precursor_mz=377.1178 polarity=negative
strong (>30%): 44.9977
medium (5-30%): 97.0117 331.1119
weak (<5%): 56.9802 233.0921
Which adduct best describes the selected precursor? [M+HCOO]-
Neutral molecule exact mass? 332.1195
Formulas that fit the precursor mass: C17H20N2O3S (+0.4 ppm), C13H23ClF2O5 (-1.8 ppm), C10H26ClN4O2PS (-2.0 ppm), C10H23ClFN4O3P (+4.7 ppm); 36 CHNOPSFCl formulas within 5 ppm
Molecular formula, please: C17H20N2O3S
What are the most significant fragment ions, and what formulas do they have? 331.1119 C17H19N2O3S-; 97.0117 C5H5S-
Which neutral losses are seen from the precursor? CH2O2 (formic acid from the adduct) to 331.1119
What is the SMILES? Cc1csc(C(=O)NCC2CCN(C(=O)c3ccoc3)CC2)c1
Instrument: Orbitrap ID-X
Energy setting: NCE 15/20/60 merged
